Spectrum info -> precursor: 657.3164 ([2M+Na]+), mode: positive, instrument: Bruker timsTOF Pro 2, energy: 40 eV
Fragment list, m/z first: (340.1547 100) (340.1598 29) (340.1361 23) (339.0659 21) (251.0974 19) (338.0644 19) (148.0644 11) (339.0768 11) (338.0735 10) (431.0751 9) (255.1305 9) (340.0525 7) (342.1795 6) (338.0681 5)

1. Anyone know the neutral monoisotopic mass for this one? 317.1652
2. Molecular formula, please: C16H20FN5O
3. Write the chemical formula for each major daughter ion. 340.1547 C16H20FN5NaO+
